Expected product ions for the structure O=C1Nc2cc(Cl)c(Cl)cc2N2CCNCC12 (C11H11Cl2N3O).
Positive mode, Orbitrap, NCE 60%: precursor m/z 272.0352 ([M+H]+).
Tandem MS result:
(58.0649 : 100)[C3H8N+] (56.0493 : 58)[C3H6N+] (199.9905 : 38) (200.9982 : 23)[C8H7Cl2N2+]
(198.9825 : 21)[C8H5Cl2N2+] (188.9982 : 18)[C7H7Cl2N2+] (186.9825 : 15)[C7H5Cl2N2+] (208.0401 : 9)
(44.0494 : 9)[C2H6N+] (180.0450 : 8)[C9H9ClN2+] (166.0293 : 7) (179.0372 : 6)[C9H8ClN2+]
(215.0142 : 5)[C9H9Cl2N2+] (161.9872 : 5)[C6H6Cl2N+] (228.9934 : 4)[C9H7Cl2N2O+] (127.0182 : 4)
(214.9776 : 3)[C8H5Cl2N2O+] (207.0323 : 3)[C10H8ClN2O+] (42.0337 : 3)[C2H4N+] (43.0416 : 2)[C2H5N+]
